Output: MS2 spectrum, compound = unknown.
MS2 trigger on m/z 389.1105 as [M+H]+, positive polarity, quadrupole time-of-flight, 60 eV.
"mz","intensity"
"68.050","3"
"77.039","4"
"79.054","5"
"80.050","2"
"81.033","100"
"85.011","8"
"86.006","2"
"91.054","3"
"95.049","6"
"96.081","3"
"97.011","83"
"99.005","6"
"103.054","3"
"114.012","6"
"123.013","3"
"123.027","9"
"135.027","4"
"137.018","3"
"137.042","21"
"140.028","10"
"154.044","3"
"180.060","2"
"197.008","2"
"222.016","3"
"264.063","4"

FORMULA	C18H20N4O2S2
SMILES	CC(Sc1nnc(Cc2cccs2)n1C1CC1)C(=O)NCc1ccco1
